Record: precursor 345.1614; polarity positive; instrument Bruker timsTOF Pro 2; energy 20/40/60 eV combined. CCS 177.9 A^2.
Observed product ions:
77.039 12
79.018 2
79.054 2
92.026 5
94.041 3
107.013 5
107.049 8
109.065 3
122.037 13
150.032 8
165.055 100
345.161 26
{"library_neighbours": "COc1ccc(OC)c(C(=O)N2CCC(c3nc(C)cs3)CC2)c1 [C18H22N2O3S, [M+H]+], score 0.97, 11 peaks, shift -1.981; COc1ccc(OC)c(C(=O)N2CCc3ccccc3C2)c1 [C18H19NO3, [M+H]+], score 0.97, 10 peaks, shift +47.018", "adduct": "[M+H]+", "formula": "C19H21FN2O3", "diagnostic_ions": "77.039 = phenyl", "groups": "amide, methoxy, aniline nitrogen, benzene ring, pyrrolidine, aryl fluoride", "smiles": "COc1ccc(OC)c(C(=O)Nc2c(F)cccc2N2CCCC2)c1"}
